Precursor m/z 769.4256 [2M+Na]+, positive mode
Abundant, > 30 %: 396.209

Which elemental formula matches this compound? C21H31N3OS. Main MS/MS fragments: 396.209 C21H31N3NaOS+. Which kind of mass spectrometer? Bruker timsTOF Pro 2. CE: stepped 20/40/60 eV. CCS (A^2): 278.8.
